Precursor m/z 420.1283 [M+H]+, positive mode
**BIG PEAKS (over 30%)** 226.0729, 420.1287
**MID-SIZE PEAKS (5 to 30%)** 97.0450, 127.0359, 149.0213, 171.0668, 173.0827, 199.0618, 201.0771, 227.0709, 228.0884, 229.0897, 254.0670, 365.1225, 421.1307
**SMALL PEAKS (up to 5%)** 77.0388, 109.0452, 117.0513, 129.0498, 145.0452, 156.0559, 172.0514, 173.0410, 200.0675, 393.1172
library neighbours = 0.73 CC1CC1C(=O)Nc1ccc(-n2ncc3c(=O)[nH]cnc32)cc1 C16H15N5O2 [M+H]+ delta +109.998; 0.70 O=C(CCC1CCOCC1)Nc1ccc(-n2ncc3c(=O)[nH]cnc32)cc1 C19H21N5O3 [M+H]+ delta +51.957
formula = C19H16F3N5O3
fragments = 254.0670 C12H8N5O2+; 228.0884 C11H10N5O+; 149.0213 C6H4F3O+
diagnostic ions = 77.0388 = phenyl
smiles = O=C(Nc1ccc(-n2ncc3c(=O)[nH]cnc32)cc1)C1C2CCC(O2)C1C(F)(F)F
instrument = Bruker timsTOF Pro 2
collision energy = stepped 20/40/60 eV
ccs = 205.0
